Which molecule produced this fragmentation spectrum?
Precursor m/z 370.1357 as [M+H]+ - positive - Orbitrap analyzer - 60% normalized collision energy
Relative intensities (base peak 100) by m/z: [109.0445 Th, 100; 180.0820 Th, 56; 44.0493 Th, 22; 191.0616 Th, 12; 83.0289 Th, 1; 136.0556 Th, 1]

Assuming [M+H]+, subtracting the adduct gives 370.1357 - 1.0073 = 369.1284 Da for the neutral.
47 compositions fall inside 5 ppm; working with C20H17F2N3O2 (-1.2 ppm; RDBE 13).
Main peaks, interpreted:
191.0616 C10H8FN2O+, loss of C10H10FNO
180.0820 C10H11FNO+, loss of C10H7FN2O
109.0445 C7H6F+, loss of C13H12FN3O2; fluorobenzyl
44.0493 C2H6N+, loss of C18H12F2N2O2
Fragments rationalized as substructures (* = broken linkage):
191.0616 *Oc1ccc(-c2ccc(F)cc2)nn1
180.0820 *CCNC(=O)Cc1ccc(F)cc1
109.0445 *Cc1ccc(F)cc1
The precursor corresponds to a C20H17F2N3O2 species with structure O=C(Cc1ccc(F)cc1)NCCOc1ccc(-c2ccc(F)cc2)nn1.
Some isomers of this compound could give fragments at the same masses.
